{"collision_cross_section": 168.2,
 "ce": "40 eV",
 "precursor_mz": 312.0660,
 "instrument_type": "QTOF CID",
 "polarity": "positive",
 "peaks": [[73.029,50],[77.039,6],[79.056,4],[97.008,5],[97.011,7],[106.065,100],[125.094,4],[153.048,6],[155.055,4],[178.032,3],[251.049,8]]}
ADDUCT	[M+Na]+
FORMULA	C15H15NO3S
SMILES	O=C(CCc1cccs1)NC(C(=O)O)c1ccccc1
